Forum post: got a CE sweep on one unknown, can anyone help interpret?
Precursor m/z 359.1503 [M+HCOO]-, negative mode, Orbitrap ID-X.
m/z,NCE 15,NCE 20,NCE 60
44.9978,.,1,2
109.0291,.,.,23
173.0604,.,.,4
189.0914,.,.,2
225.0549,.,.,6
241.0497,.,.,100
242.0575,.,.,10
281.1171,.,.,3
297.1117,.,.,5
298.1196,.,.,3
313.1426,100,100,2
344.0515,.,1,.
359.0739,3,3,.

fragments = 241.0497 C14H9O4-, 109.0291 C6H5O2-
formula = C19H22O4
class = Lignans, neolignans and related compounds / Aryltetralin lignans
smiles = COc1cc2c(cc1O)C(c1ccc(O)c(O)c1)C(C)C(C)C2
name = (+)-(7'S,8S,8'S)-3',4,4'-trihydroxy-5-methoxy-2,7'-cyclolignan
reported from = Machilus robusta
